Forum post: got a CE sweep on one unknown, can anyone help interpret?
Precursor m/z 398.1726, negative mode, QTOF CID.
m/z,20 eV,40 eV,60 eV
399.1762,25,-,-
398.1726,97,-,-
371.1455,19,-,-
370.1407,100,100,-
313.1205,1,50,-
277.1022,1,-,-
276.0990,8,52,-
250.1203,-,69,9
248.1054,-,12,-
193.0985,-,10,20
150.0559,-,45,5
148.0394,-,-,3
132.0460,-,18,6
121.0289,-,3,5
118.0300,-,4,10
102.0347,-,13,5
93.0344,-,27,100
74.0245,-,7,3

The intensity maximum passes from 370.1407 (C19H20N3O5-) at low energy to 93.0344 (C6H5O-) at high energy.
{"adduct": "[M-H]-", "fragments": "370.1407 C19H20N3O5-, 313.1205 C17H17N2O4-, 276.0990 C13H14N3O4-, 250.1203 C12H16N3O3-, 248.1054 C12H14N3O3-, 193.0985 C10H13N2O2-, 150.0559 C8H8NO2-, 132.0460 C8H6NO-", "formula": "C21H25N3O5", "name": "2-[(2-ethoxyphenyl)formamido]-N-[1-(furan-2-carbonyl)piperidin-4-yl]acetamide", "smiles": "CCOc1ccccc1C(=O)NCC(=O)NC1CCN(C(=O)c2ccco2)CC1"}
